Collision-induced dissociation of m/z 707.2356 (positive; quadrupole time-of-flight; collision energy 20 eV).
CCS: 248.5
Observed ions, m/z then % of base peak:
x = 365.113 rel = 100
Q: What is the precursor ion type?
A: [2M+Na]+
Q: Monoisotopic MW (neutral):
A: 342.1225
Q: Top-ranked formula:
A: C13H21F3N2O3S
